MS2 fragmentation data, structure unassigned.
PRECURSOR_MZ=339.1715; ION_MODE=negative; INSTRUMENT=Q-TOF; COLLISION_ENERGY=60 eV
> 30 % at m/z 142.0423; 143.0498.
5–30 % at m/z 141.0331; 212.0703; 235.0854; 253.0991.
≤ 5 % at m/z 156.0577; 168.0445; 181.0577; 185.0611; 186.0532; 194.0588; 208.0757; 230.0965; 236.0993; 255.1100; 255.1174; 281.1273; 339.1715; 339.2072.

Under [M-H]-, neutral M equals 339.1715 + 1.0073 = 340.1788 Da.
42 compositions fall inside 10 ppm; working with C20H24N2O3 (+0.2 ppm; RDBE 10).
Annotated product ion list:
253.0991 C15H13N2O2-, loss of C5H10O
235.0854 C15H11N2O-, loss of C5H12O2
212.0703 C13H10NO2-, loss of C7H13NO
156.0577 C11H8O-, loss of C9H15N2O2
143.0498 C10H7O-, loss of C10H16N2O2
142.0423 C10H6O-, loss of C10H17N2O2
141.0331 C10H5O-, loss of C10H18N2O2
Fragments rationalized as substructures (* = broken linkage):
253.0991 *N1CCN(C(=O)c2ccc3ccccc3c2O)CC1
235.0854 *c1c(C(=O)N2CCN(*)CC2)ccc2ccccc12
156.0577 *C(=O)c1ccc2ccccc2c1*
143.0498 *c1ccc2ccccc2c1O
Annotated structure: 2-[4-(oxan-4-yl)piperazine-1-carbonyl]naphthalen-1-ol (C20H24N2O3), O=C(c1ccc2ccccc2c1O)N1CCN(C2CCOCC2)CC1
